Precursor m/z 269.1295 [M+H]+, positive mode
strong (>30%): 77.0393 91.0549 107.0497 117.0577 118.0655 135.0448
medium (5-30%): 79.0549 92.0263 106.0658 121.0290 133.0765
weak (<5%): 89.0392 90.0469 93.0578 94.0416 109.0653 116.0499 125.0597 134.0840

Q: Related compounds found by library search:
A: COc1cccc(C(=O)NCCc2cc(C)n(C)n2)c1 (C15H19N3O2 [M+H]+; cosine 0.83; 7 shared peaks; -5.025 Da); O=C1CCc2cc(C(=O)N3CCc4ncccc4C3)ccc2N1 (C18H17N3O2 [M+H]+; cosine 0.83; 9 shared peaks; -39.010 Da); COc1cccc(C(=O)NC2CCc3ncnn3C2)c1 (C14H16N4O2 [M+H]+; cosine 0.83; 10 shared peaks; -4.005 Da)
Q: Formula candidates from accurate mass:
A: C16H16N2O2 (+3.9 ppm), C8H21ClN6S (-5.5 ppm), C11H22FO4P (-6.5 ppm), C13H20N2O2S (-8.7 ppm); 20 CHNOPSFCl formulas within 10 ppm
Q: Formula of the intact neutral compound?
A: C16H16N2O2
Q: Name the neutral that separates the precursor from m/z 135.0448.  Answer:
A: C8H10N2
Q: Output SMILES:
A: c1(OC)cccc(C(=O)NC2CC2c2cccnc2)c1
Q: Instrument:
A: Bruker timsTOF Pro 2
Q: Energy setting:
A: 40 eV
Q: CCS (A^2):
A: 171.1
